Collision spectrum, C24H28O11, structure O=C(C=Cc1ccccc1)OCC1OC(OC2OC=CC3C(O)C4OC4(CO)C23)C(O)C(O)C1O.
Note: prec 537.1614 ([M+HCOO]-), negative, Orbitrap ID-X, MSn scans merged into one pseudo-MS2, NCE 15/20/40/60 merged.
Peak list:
#M/Z | I(rel)
43.019 | 0.28
81.034 | 0.30
85.029 | 0.50
97.029 | 0.50
103.055 | 0.98
123.045 | 0.66
125.024 | 0.59
135.045 | 0.34
137.024 | 0.34
147.045 | 1.00
151.040 | 0.61
163.040 | 0.54
169.050 | 0.46
181.050 | 0.40
199.061 | 0.68
491.155 | 0.40
